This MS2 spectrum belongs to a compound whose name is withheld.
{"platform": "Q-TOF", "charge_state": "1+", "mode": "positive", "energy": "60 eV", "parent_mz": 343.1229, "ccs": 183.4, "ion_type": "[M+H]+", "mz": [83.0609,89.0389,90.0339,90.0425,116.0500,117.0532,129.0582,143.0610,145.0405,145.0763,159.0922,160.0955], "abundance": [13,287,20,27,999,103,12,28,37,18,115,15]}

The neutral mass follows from [M+H]+ as 343.1229 - 1.0073 = 342.1156 Da.
Elemental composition C17H18N4O2S (+1.7 ppm, RDBE 11), picked from 78 formulas within 10 ppm.
Sub-formulas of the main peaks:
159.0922 C10H11N2+, loss of C7H8N2O2S
116.0500 C8H6N+, loss of C9H13N3O2S
89.0389 C7H5+, loss of C10H14N4O2S
Solution: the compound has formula C17H18N4O2S and SMILES c1ccncc1S(=O)(=O)N1CCN(Cc2ccc(C#N)cc2)CC1.
